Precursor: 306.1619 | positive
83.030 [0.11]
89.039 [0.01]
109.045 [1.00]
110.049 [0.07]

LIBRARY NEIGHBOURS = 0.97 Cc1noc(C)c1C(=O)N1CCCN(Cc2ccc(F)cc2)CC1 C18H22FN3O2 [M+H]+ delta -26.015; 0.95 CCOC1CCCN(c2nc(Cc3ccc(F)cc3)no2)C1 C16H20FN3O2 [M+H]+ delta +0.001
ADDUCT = [M+H-H2O]+
CANDIDATE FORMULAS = C18H26ClNO2 (-0.1 ppm), C16H22FN3O3 (+2.1 ppm), C11H23ClFN7O (+4.7 ppm), C24H21N (-6.8 ppm), C14H21F4N3O (+9.6 ppm); 29 CHNOPSFCl formulas within 10 ppm
FORMULA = C16H22FN3O3
GROUPS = amide, alcohol, urea, benzene ring, pyrrolidine, aryl fluoride
SMILES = Cc1ccc(C(=O)NCCNC(=O)N2CCCC2CO)cc1F
INSTRUMENT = Bruker timsTOF Pro 2
COLLISION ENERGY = 60 eV
CCS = 171.0
